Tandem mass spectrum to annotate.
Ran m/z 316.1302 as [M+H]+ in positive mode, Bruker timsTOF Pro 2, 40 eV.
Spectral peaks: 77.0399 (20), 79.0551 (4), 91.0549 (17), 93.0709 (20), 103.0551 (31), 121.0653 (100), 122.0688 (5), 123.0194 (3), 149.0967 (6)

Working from [M+H]+: M = 316.1302 - 1.0073 = 315.1229 Da.
Mass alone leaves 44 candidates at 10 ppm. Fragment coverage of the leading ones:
C13H18FN3O5 -0.4 ppm, 100%
C9H17N9O2S +1.1 ppm, 100%
C16H17N3O4 +3.2 ppm, 100%
C11H18ClN7O2 +5.9 ppm, 100%
C10H18N7O3P +6.5 ppm, 100%
Parsimony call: C16H17N3O4 (+3.2 ppm, RDBE 10) beats C13H18FN3O5, which covers the fragments equally but needs more heteroatom kinds.
Which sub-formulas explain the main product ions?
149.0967 C10H13O+, loss of C6H5N3O3
121.0653 C8H9O+, loss of C8H9N3O3
103.0551 C8H7+, loss of C8H11N3O4
93.0709 C7H9+, loss of C9H9N3O4
91.0549 C7H7+, loss of C9H11N3O4; benzyl/tropylium
79.0551 C6H7+, loss of C10H11N3O4
77.0399 C6H5+, loss of C10H13N3O4; phenyl
Structural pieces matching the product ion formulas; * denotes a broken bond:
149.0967 *CCc1cccc(OCC)c1
121.0653 *c1cccc(OCC)c1
103.0551 *CCc1cccc(*)c1
93.0709 *Cc1cccc(*)c1
This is 5-{[2-(3-ethoxyphenyl)ethyl]carbamoyl}pyrazine-2-carboxylic acid (C16H17N3O4): CCOc1cccc(CCNC(=O)c2cnc(C(=O)O)cn2)c1
